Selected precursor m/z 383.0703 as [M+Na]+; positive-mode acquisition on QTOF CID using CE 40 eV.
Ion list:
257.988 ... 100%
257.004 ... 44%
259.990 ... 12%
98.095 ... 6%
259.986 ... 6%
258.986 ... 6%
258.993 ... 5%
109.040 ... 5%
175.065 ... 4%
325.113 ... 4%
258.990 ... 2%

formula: C14H20N2O5S2
smiles: CN(CC(=O)NC1(C(=O)O)CCCCC1)S(=O)(=O)c1cccs1
